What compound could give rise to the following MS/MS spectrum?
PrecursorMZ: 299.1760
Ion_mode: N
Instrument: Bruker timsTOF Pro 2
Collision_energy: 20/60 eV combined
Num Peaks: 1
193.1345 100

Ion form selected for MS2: [M-H]-. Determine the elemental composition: C18H24N2O2. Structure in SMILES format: O=C(NCc1ccc(O)cc1)N1CCCC2(CC=CCC2)C1.
